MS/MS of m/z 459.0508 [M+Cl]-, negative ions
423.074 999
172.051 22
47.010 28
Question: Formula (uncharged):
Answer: C18H15F3N4O3S
Question: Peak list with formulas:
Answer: 423.074 C18H14F3N4O3S-
Question: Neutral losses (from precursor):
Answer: ClH (hydrogen chloride) to 423.074
Question: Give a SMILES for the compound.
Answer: O=S(=O)(NCCn1ccn2nc(-c3ccco3)cc12)c1ccc(C(F)(F)F)cc1
Question: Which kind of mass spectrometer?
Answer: Orbitrap ID-X
Question: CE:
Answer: NCE 15%
